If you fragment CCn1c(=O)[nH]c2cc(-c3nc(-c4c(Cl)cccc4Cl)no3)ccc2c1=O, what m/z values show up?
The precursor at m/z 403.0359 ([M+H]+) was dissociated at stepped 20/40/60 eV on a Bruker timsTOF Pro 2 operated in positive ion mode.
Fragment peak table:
217.0621|100 189.0666|19 161.0352|13 118.0293|12 133.0402|10 161.0721|10 403.0374|10 105.0452|9 106.0292|4 90.0343|2 375.0058|2 189.0299|2
Ion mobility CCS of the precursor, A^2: 196.3
